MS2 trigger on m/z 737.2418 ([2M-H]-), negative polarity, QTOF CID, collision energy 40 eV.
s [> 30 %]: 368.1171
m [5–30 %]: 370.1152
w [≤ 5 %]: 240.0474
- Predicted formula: C20H20ClN3O2
- Canonical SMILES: O=C(O)C1CCCN1Cc1nc2cc(Cl)ccc2n1Cc1ccccc1
